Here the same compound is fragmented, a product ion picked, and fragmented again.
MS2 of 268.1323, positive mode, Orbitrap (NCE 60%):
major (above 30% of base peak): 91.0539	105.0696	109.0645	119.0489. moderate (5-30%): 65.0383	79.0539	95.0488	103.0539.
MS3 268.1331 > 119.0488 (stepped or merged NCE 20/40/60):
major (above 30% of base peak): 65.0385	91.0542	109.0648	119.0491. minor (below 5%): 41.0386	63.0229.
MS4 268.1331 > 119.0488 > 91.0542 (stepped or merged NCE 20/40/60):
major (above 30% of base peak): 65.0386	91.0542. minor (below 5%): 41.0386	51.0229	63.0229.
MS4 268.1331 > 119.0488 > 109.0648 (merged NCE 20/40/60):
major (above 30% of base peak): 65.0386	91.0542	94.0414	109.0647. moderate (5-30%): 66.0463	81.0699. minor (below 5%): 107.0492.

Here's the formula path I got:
C17H18NO2+ -(C9H11NO)-> C8H7O+ -(CO)-> C7H7+
ADDUCT	[M+H]+
FORMULA	C17H17NO2
SMILES	Cc1cccc(C(=O)NC2COc3ccccc3C2)c1
